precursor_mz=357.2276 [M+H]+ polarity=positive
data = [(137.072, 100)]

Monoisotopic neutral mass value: 356.2212. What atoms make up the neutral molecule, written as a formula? C20H28N4O2. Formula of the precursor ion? C20H29N4O2+. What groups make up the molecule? amide, tertiary amine, benzene ring, morpholine, pyrazole. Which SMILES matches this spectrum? Cc1nn(C)c(C)c1C(=O)N(C)CC1OCCN(C)C1c1ccccc1. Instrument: Bruker timsTOF Pro 2. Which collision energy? 40 eV. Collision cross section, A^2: 190.7.
